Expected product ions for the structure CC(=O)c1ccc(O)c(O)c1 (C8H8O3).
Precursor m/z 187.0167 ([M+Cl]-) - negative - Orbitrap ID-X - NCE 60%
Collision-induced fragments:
108.021[100]
109.029[49]
111.008[14]
123.008[9]
124.016[14]
151.040[34]
